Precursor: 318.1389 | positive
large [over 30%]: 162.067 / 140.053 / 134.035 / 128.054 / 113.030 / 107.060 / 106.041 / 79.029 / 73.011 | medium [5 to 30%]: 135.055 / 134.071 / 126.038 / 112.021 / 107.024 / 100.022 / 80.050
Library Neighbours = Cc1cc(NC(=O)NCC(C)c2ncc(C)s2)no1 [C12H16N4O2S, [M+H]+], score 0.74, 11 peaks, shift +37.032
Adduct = [M+H]+
Candidate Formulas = C15H25ClNO2P (+1.5 ppm), C15H19N5OS (+1.9 ppm), C11H19N5O6 (-6.0 ppm), C10H25FN3O3PS (-6.9 ppm); 40 CHNOPSFCl formulas within 10 ppm
Formula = C15H19N5OS
Fragments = 162.067 C8H8N3O+; 134.035 C6H4N3O+; 128.054 C6H10NS+
Smiles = C1CC1c1ncc(NC(=O)NCC(C)c2ncc(C)s2)cn1
Name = 1-(2-cyclopropylpyrimidin-5-yl)-3-[2-(5-methyl-1,3-thiazol-2-yl)propyl]urea
Instrument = Bruker timsTOF Pro 2
Collision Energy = 60 eV
Ccs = 180.8
